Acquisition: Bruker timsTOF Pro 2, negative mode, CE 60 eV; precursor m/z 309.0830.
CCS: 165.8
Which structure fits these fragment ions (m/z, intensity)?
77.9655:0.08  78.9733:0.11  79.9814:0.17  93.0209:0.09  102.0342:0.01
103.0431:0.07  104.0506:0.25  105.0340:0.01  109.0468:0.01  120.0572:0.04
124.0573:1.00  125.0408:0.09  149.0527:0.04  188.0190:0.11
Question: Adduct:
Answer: [M-H]-
Question: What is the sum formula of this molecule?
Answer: C13H15FN4O2S
Question: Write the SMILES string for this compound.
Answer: Cc1cc(F)cc(S(=O)(=O)NC2(c3nnc[nH]3)CCC2)c1
